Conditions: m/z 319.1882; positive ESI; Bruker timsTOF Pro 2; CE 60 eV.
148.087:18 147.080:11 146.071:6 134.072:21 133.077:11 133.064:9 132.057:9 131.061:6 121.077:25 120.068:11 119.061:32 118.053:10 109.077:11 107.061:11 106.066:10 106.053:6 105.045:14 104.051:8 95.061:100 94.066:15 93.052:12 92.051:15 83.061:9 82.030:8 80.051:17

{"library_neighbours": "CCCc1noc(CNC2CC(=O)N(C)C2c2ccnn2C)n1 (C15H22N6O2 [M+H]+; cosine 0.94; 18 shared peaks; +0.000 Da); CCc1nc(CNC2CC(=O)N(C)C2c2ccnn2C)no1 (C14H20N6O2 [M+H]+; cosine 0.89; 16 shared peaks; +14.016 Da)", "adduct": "[M+H]+", "formula": "C15H22N6O2", "fragments": "148.087 C8H10N3+, 134.072 C7H8N3+, 121.077 C7H9N2+, 119.061 C7H7N2+, 105.045 C6H5N2+, 95.061 C5H7N2+, 92.051 C6H6N+, 80.051 C5H6N+", "smiles": "CCCc1nc(CNC2CC(=O)N(C)C2c2ccnn2C)no1"}
